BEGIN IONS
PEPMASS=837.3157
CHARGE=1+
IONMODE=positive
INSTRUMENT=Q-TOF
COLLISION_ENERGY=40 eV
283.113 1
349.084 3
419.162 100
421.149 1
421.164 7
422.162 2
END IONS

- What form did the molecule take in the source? [2M+H]+
- Composition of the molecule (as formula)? C19H25F3N2O3S
- Structure, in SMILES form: CC1CCCCN1S(=O)(=O)c1ccc(C(=O)NC(C)(C2CC2)C(F)(F)F)cc1
